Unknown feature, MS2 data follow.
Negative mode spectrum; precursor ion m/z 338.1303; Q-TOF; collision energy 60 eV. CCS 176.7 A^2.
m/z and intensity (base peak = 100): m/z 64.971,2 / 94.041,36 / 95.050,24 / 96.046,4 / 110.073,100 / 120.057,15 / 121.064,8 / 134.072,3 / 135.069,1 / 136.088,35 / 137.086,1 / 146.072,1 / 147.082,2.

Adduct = [M-H]-
Formula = C14H21N5O3S
Groups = sulfonamide
Smiles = Cc1noc(C)c1S(=O)(=O)NC1CCCn2nc(C(C)C)nc21
